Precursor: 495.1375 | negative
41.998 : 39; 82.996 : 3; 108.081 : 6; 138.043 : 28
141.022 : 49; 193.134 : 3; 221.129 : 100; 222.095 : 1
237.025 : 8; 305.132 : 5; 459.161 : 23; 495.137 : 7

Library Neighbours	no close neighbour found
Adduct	[M+Cl]-
Candidate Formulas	C21H30F6S2 (-2.6 ppm), C26H25ClN4O2 (+3.2 ppm), C19H34ClFO7S (-3.7 ppm), C23H29ClN4O2S (-4.1 ppm); 129 CHNOPSFCl formulas within 5 ppm
Formula	C23H29ClN4O2S
Precursor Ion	C23H29Cl2N4O2S-
Neutral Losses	ClH (hydrogen chloride) to 459.161
Diagnostic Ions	41.998 = cyanate
Rdbe	11
Smiles	Cc1ncc(Cl)cc1NCc1ccc(C(=O)NC(CC2CCCC2)C(=O)NC2CC2)s1
Instrument	Orbitrap ID-X, MSn scans merged into one pseudo-MS2
Collision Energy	NCE 15/20/40/60 merged
